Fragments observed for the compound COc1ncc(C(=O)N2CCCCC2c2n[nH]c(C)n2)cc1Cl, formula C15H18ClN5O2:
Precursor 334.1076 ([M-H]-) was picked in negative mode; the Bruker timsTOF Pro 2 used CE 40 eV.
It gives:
95.0488(5.6)
96.0567(2.4)
111.9954(4.6)
121.0643(9.4)
127.9904(7.6)
132.0560(28.8)
136.0878(4.1)
142.0054(8.1)
146.0719(5.4)
148.0875(100.0)
182.9968(3.1)
185.0121(17.7)
191.0939(55.7)
197.0119(2.1)
298.1324(2.4)
334.1077(7.2)
